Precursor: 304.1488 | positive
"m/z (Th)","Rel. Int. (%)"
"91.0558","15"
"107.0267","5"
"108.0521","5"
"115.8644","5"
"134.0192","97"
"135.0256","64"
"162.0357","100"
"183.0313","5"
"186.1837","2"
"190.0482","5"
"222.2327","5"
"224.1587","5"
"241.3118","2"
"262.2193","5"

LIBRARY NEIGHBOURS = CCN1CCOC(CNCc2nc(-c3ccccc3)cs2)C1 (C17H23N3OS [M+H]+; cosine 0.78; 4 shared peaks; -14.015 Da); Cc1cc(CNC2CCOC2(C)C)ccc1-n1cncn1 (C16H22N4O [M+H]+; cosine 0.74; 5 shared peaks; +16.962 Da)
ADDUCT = [M+H]+
CANDIDATE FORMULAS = C11H24F2NO4P (+1.4 ppm), C14H26NO2PS (-2.2 ppm), C16H21N3OS (+3.3 ppm); 28 CHNOPSFCl formulas within 10 ppm
FORMULA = C16H21N3OS
SMILES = s1cc(-c2ccccc2)nc1CNCC1CN(C)CCO1
INSTRUMENT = Bruker timsTOF Pro 2
COLLISION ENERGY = 60 eV
CCS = 165.0
